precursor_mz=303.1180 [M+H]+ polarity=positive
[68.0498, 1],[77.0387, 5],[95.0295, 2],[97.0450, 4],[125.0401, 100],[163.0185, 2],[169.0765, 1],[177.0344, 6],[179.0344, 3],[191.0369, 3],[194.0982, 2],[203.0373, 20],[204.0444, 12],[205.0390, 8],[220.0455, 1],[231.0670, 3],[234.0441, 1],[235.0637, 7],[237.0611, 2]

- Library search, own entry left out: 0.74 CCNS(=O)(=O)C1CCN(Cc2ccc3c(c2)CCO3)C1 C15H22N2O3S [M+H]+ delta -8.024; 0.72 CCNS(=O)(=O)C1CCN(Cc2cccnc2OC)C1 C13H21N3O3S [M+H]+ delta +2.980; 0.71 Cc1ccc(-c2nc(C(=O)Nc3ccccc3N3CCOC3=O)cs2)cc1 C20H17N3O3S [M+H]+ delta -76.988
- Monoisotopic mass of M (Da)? 302.1100
- Which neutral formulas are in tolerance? C13H19FN2O3S (+2.3 ppm), C11H21F2O5P (+4.2 ppm), C16H15F5 (+4.4 ppm); 48 CHNOPSFCl formulas within 10 ppm
- What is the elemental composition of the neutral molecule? C13H19FN2O3S
- Precursor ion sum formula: C13H20FN2O3S+
- Assign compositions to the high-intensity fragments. 125.0401 C7H6FO+, 97.0450 C6H6F+, 77.0387 C6H5+
- Substructure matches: phenol; tertiary amine; sulfonamide; benzene ring; pyrrolidine; aryl fluoride
- What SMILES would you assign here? CCNS(=O)(=O)C1CCN(Cc2cc(O)cc(F)c2)C1
- Which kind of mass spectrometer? Bruker timsTOF Pro 2
- CE: 40 eV
- Collision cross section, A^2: 168.6
